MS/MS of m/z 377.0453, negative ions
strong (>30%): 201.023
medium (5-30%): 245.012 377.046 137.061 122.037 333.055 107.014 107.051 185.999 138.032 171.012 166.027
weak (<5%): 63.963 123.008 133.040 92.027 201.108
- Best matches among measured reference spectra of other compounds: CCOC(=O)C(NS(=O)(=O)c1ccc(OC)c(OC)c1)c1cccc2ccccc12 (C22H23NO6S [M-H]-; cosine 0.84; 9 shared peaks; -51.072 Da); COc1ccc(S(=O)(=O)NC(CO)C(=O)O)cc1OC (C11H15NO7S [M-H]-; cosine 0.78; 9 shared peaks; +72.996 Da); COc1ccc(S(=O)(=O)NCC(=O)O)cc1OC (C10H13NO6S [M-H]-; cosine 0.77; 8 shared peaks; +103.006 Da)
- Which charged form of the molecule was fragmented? [M-H]-
- Neutral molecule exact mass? 378.0522
- Top-ranked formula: C16H14N2O7S
- Structure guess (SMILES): COc1cc(S(=O)(=O)Nc2cc(C#N)ccc2O)cc(C(=O)O)c1OC
- Identity: 5-[(5-cyano-2-hydroxyphenyl)sulfamoyl]-2,3-dimethoxybenzoic acid
- Which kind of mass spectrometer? Bruker timsTOF Pro 2
- Which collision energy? 20/40/60 eV combined
- CCS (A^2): 170.7
